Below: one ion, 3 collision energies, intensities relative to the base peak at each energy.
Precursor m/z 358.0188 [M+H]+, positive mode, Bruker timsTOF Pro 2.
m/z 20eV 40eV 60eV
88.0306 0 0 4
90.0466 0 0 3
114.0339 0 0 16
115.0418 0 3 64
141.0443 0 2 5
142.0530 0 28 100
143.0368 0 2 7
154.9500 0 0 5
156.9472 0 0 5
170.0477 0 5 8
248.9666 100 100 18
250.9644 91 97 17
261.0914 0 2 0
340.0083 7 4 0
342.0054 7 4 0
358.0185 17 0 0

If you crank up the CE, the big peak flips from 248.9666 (C10H6BrN2O+) to 142.0530 (C9H6N2+).
Fragment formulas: 248.9666 C10H6BrN2O+; 142.0530 C9H6N2+
Predicted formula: C16H12BrN3O2
Proposed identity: 1-(3-bromophenyl)-N-(2-hydroxyphenyl)-1H-pyrazole-3-carboxamide
Annotated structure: O=C(Nc1ccccc1O)c1ccn(-c2cccc(Br)c2)n1
